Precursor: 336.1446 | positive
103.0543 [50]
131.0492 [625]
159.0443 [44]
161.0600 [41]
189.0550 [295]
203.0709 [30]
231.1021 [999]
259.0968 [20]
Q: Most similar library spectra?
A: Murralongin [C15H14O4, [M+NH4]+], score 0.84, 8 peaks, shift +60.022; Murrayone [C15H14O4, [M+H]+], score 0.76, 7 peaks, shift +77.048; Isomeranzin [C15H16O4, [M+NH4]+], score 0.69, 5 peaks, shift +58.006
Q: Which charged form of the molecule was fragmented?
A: [M+NH4]+
Q: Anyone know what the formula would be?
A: C17H18O6
Q: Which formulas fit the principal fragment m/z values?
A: 231.1021 C14H15O3+; 189.0550 C11H9O3+; 131.0492 C9H7O+
Q: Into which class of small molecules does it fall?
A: Coumarins and derivatives
Q: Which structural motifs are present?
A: ester; ketone; methoxy; benzene ring
Q: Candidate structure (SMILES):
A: COc1ccc2ccc(=O)oc2c1C(OC(C)=O)C(=O)C(C)C
Q: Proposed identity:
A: Hainanmurpanin
Q: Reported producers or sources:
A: Murraya paniculata, Murraya exotica
Q: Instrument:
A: Orbitrap ID-X
Q: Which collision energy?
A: stepped or merged NCE 15/20/60
